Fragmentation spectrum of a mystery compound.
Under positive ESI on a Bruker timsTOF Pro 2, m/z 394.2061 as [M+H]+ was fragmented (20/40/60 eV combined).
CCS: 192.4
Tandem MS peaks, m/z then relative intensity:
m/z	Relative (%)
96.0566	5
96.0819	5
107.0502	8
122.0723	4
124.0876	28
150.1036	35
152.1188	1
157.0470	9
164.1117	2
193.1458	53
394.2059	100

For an [M+H]+ ion, the uncharged species has mass 394.2061 - 1.0073 = 393.1988 Da.
63 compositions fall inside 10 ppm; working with C19H25F2N5O2 (+3.0 ppm; RDBE 9).
Annotated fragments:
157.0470 C8H7F2O+, loss of C11H19N5O
96.0819 C6H10N+, loss of C13H16F2N4O2
Substructures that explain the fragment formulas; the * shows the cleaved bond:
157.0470 *Cc1ccc(OC(F)F)cc1
96.0819 *CN1CCCC(*)C1
We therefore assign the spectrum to CCn1cnnc1C1CCCN(CC(=O)NCc2ccc(OC(F)F)cc2)C1, a compound of formula C19H25F2N5O2.
